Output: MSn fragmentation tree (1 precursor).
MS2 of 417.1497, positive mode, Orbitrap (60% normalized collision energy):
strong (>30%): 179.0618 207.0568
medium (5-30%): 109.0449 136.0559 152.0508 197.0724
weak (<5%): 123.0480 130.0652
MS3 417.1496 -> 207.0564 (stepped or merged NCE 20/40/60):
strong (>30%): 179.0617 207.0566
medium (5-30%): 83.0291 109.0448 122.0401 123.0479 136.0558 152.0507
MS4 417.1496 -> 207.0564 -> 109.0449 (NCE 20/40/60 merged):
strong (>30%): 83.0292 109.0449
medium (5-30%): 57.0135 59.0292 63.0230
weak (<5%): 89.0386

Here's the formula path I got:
C21H23ClFN4O2+ -(C11H15ClN2)-> C10H8FN2O2+
Adduct	[M+H]+
Formula	C21H22ClFN4O2
Smiles	O=C(c1cc(N2CCNC2=O)ccc1F)N1CCCN(c2ccccc2Cl)CC1
